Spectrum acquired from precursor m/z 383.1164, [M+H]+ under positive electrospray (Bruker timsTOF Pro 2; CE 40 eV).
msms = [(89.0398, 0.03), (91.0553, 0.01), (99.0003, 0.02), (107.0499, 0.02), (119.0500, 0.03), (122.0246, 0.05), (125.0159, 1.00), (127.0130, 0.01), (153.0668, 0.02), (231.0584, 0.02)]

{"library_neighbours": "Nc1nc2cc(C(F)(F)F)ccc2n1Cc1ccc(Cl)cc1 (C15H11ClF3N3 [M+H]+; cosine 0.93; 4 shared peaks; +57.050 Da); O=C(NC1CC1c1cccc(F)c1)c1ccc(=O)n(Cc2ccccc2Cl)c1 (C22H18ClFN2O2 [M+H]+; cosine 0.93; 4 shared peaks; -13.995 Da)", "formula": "C21H19ClN2O3", "groups": "amide, phenol, benzene ring, pyridine, aryl chloride", "smiles": "CN(Cc1ccc(O)cc1)C(=O)c1ccc(=O)n(Cc2ccccc2Cl)c1"}
